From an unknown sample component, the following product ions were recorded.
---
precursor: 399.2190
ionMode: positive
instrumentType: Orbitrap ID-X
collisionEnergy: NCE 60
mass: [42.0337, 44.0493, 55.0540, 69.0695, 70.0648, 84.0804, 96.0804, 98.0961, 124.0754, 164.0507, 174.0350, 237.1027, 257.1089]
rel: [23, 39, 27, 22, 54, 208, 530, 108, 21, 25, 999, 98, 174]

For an [M+H]+ ion, the uncharged species has mass 399.2190 - 1.0073 = 398.2117 Da.
Mass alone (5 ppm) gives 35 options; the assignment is C22H27FN4O2, error -0.2 ppm, RDBE 11.
Top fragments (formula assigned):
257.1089 C15H14FN2O+, loss of C7H14N2O
174.0350 C10H5FNO+, loss of C12H23N3O
98.0961 C6H12N+, loss of C16H16FN3O2
96.0804 C6H10N+, loss of C16H18FN3O2
84.0804 C5H10N+, loss of C17H18FN3O2; tetrahydropyridinium (piperidine type)
Structural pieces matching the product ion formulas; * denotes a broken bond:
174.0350 *C(=O)c1cc2cccnc2cc1F
98.0961 *CN1CCC(*)CC1
96.0804 *CN1CCC(*)CC1
84.0804 *C1CCN(*)CC1
Answer: C22H27FN4O2, C(=O)(CN1CCC(N(C)C(=O)c2cc3cccnc3cc2F)CC1)N1CCCC1
